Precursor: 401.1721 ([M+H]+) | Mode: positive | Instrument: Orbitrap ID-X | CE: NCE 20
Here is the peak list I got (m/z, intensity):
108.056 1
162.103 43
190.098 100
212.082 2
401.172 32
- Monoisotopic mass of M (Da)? 400.1648
- Fragment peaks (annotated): 162.103 C9H12N3+
- What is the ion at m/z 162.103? C9H12N3+
- Determine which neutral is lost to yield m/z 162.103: C13H9N3O2
- What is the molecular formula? C22H20N6O2
- Give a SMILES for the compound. c1cncc(Oc2ccc(-c3noc(C4CCCN(c5cnccn5)C4)n3)cc2)c1
